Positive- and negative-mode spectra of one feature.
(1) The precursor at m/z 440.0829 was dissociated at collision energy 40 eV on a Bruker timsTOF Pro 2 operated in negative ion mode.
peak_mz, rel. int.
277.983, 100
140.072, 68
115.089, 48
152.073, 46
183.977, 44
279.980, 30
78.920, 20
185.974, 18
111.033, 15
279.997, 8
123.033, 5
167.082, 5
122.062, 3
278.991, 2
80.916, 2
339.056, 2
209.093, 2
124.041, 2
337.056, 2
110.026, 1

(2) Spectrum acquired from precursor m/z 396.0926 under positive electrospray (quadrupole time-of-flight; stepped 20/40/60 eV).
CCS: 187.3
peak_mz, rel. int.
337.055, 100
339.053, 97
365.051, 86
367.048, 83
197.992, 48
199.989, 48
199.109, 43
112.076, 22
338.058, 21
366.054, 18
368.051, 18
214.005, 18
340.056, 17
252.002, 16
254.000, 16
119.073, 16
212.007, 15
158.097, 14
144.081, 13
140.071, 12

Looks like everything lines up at 395.0847 from 440.0829 as [M+HCOO]-, 395.0853 from 396.0926 as [M+H]+ neutral.
Question: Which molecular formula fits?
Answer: C17H22BrN3O3
Question: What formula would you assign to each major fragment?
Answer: from the [M+HCOO]- precursor, 277.983 C12H9BrNO2-; 183.977 C7H7BrN-; 152.073 C8H10NO2-; 140.072 C7H10NO2-; 115.089 C5H11N2O-
Question: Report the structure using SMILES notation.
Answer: CCN(CC(=O)NC)C(=O)C1CC(=O)N(c2ccc(Br)c(C)c2)C1
